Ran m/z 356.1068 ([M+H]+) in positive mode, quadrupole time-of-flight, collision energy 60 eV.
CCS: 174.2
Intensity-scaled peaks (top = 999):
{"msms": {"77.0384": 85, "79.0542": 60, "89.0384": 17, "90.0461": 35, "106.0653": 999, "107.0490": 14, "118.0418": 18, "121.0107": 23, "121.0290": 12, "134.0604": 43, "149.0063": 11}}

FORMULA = C18H17N3O3S
GROUPS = amide; thioether; benzene ring
NAME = 4-({[5-(2-ethoxyphenyl)-1,3,4-oxadiazol-2-yl]sulfanyl}methyl)benzamide
SMILES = CCOc1ccccc1-c1nnc(SCc2ccc(C(N)=O)cc2)o1
